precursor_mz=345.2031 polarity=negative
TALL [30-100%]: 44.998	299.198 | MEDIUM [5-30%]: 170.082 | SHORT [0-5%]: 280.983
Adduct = [M+HCOO]-
Formula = C15H28N2O4
Precursor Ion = C16H29N2O6-
Smiles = CC(C)C1CN(C(=O)NCCC2(O)CCOCC2)CCO1
Instrument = Orbitrap ID-X
Collision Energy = NCE 20%
